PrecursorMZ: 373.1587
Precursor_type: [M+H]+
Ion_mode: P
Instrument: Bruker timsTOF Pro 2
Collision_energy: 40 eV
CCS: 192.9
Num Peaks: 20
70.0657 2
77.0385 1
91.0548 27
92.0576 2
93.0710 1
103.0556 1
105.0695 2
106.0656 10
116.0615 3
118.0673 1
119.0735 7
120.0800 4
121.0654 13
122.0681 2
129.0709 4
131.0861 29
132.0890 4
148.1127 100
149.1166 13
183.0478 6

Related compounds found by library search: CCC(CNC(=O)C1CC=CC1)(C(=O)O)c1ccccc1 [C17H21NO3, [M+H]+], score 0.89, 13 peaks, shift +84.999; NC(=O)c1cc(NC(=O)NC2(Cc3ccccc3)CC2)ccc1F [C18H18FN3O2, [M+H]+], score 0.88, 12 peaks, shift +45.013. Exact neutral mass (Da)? 372.1508. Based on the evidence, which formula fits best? C20H24N2O3S. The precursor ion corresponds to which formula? C20H25N2O3S+. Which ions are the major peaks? 148.1127 C10H14N+; 131.0861 C10H11+; 91.0548 C7H7+. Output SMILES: c1cccc(C2(CNC(=O)NC(C)c3ccc(S(C)(=O)=O)cc3)CC2)c1. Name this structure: 1-[1-(4-methanesulfonylphenyl)ethyl]-3-[(1-phenylcyclopropyl)methyl]urea.
